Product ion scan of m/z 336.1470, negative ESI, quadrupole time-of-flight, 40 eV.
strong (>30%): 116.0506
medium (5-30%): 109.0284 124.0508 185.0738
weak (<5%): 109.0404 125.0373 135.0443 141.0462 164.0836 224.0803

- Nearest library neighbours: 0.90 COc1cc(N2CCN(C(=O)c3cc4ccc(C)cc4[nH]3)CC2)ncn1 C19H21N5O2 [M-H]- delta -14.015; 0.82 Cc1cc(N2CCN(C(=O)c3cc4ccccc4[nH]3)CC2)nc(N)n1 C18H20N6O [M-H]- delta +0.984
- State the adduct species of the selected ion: [M-H]-
- Formulas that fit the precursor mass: C18H19N5O2 (+1.2 ppm), C14H24FNO7 (+1.8 ppm), C11H24FN7S2 (+7.2 ppm), C16H18F3N5 (+8.4 ppm), C10H20FN7O5 (+9.7 ppm); 38 CHNOPSFCl formulas within 10 ppm
- What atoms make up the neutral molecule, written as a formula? C18H19N5O2
- Key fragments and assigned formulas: 185.0738 C11H9N2O-, 141.0462 C9H5N2-, 124.0508 C5H6N3O-, 116.0506 C8H6N-
- Structural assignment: COc1cc(N2CCN(C(=O)c3cc4ccccc4[nH]3)CC2)ncn1
- Name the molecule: 2-[4-(6-methoxypyrimidin-4-yl)piperazine-1-carbonyl]-1H-indole
